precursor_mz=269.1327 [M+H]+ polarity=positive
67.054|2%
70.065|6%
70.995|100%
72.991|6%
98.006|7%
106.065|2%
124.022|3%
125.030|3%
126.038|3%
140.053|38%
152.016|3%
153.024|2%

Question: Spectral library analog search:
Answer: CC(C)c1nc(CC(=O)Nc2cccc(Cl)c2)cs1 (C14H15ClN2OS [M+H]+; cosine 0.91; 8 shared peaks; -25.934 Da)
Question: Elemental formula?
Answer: C13H20N2O2S
Question: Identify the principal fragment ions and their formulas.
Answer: 140.053 C7H10NS+, 98.006 C4H4NS+, 70.065 C4H8N+
Question: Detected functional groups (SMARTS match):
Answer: amide; thiazole
Question: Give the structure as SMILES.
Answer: CC(C)c1nc(CC(=O)NCC2CCOC2)cs1
Question: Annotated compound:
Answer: N-[(oxolan-3-yl)methyl]-2-[2-(propan-2-yl)-1,3-thiazol-4-yl]acetamide
Question: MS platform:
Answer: Bruker timsTOF Pro 2
Question: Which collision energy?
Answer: 60 eV
Question: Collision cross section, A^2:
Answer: 162.6
